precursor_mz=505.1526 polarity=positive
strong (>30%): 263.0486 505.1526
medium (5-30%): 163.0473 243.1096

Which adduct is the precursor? [M+H]+
Possible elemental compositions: C29H29ClN2S2 (-1.5 ppm), C20H29ClN4O7S (+1.5 ppm), C24H23F3N4O3S (+2.0 ppm), C16H29ClN4O12 (-3.4 ppm); 240 CHNOPSFCl formulas within 5 ppm
Top-ranked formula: C24H23F3N4O3S
Name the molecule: CCR6 inhibitor 1
What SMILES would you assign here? NC(=O)c1cc(-c2ccc(S(=O)(=O)C3CCC(Nc4ccc(C(F)(F)F)cn4)CC3)cc2)ccn1
Which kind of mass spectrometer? Orbitrap ID-X
CE: NCE 20%
